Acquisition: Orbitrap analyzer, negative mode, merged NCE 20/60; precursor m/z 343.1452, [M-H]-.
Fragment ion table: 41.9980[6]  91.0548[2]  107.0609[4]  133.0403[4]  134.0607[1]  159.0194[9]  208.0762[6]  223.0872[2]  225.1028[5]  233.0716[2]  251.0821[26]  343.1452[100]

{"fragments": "251.0821 C15H11N2O2-, 208.0762 C14H10NO-, 159.0194 C8H3N2O2-", "diagnostic_ions": "41.9980 = cyanate", "formula": "C22H20N2O2", "smiles": "Cc1ccc(C(=O)Nc2cccc(NC(=O)c3ccc(C)cc3)c2)cc1"}
